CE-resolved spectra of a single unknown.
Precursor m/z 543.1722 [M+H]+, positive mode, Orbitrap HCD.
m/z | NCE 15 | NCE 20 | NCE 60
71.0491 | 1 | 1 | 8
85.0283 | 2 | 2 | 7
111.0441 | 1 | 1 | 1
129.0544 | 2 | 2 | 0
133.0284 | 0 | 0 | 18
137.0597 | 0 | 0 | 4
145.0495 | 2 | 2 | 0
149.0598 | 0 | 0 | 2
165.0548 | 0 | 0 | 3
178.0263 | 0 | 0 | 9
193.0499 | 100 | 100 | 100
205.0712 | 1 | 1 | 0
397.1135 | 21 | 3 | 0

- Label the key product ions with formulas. 397.1135 C18H21O10+, 193.0499 C10H9O4+, 133.0284 C8H5O2+
- What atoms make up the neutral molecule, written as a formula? C24H30O14
- What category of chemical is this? Coumarin glycosides
- Which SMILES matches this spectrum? COc1cc2ccc(=O)oc2cc1OC1OC(COC2OC(C)C(O)C(O)C2O)C(O)C(OC(C)=O)C1O
